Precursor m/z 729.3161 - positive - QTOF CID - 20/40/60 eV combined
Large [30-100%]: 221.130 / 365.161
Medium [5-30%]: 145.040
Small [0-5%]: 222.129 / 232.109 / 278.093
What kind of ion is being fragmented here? [2M+H]+
Which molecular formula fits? C20H20N4O3
Translate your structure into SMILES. c1(NC(=O)c2n[nH]c3ccccc23)ccc(CC(=O)N2CCOCC2)cc1
